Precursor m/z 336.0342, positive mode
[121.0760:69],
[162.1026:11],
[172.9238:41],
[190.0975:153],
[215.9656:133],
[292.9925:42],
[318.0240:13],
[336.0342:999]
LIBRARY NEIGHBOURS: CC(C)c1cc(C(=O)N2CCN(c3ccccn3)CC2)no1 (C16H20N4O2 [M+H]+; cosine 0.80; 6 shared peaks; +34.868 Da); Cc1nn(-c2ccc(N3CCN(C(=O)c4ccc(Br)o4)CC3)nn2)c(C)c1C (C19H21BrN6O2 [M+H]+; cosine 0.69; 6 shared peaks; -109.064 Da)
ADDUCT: [M+H]+
FORMULA: C14H14BrN3O2
FRAGMENTS: 215.9656 C7H7BrNO2+, 190.0975 C10H12N3O+, 121.0760 C7H9N2+
SMILES: O=C(c1ccc(Br)o1)N1CCN(c2ccccn2)CC1
INSTRUMENT: Orbitrap ID-X
COLLISION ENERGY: NCE 20
